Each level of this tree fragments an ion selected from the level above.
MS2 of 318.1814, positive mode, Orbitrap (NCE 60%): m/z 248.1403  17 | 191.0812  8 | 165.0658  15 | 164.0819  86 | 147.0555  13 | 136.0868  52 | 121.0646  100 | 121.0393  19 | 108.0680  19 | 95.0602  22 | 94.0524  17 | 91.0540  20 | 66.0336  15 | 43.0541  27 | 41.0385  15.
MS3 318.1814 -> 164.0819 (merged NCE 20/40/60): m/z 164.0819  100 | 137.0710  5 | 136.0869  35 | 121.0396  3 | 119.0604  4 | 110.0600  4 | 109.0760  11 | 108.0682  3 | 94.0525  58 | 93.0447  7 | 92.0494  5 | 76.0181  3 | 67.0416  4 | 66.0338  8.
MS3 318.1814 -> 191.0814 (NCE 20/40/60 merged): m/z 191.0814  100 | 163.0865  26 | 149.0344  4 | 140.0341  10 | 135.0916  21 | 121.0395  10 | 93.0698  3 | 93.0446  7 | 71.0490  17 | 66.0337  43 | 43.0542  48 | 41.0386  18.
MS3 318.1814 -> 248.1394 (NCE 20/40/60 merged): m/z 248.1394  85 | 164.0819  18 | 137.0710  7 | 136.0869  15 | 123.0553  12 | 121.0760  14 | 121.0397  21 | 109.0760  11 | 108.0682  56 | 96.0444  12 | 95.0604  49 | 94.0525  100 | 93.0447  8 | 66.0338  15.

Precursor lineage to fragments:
C17H24N3O3+ -(C9H14O2)-> C8H10N3O+
C17H24N3O3+ -(C7H13NO)-> C10H11N2O2+
C17H24N3O3+ -(C4H6O)-> C13H18N3O2+
Q: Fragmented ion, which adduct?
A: [M+H]+
Q: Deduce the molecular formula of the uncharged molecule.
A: C17H23N3O3
Q: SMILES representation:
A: CC(C)C(=O)Nc1cc(C(=O)N2CCOCC2C2CC2)ccn1
Q: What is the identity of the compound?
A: N-[4-(3-cyclopropylmorpholine-4-carbonyl)pyridin-2-yl]-2-methylpropanamide
